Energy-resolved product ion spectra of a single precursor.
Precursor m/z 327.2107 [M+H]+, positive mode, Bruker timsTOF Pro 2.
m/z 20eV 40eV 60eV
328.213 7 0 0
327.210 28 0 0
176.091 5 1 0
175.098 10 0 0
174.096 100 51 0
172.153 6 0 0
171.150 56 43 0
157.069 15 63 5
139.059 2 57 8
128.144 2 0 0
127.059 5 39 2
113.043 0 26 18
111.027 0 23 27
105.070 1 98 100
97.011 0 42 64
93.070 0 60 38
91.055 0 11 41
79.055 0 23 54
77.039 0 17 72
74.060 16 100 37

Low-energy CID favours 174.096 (C8H16NOS+), whereas high-energy CID favours 105.070 (C8H9+).
Q: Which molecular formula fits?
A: C17H30N2O2S
Q: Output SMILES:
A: O=C(NC1CCCCCCC1)NC1CCOC2(CCSC2)C1
Q: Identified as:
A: 1-cyclooctyl-3-{6-oxa-2-thiaspiro[4.5]decan-9-yl}urea
